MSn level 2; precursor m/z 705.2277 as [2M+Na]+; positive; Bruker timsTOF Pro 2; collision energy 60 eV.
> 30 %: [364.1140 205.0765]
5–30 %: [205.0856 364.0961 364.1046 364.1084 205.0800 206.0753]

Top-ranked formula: C18H19N3O2S
Fragmentation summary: 205.0765 C9H14N2NaS+
In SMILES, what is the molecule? O=C(Cc1noc2ccccc12)NCCc1nc2c(s1)CCCC2
What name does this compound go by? 2-(1,2-benzoxazol-3-yl)-N-[2-(4,5,6,7-tetrahydro-1,3-benzothiazol-2-yl)ethyl]acetamide
